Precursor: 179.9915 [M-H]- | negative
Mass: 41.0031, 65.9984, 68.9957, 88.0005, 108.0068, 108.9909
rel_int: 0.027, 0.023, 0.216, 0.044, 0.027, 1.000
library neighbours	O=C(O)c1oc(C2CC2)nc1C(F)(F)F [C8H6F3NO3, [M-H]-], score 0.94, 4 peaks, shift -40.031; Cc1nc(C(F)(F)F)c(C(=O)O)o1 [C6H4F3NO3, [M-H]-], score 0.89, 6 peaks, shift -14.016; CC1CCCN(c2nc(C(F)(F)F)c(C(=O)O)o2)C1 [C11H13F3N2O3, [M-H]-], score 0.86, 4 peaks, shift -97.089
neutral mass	180.9987
formula	C5H2F3NO3
precursor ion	C5HF3NO3-
rdbe	4
groups	carboxylic acid; trifluoromethyl
smiles	O=C(O)c1ocnc1C(F)(F)F
instrument	Orbitrap ID-X
collision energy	NCE 60
